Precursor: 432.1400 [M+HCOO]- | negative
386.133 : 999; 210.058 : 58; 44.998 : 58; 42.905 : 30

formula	C20H22FN3O2S
fragments	386.133 C20H21FN3O2S-
neutral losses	CH2O2 (formic acid from the adduct) to 386.133
smiles	c1c(-c2ccc(F)cc2)nn(C)c1C(=O)NCCC(CCO)c1cccs1
instrument	Orbitrap ID-X
collision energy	NCE 20
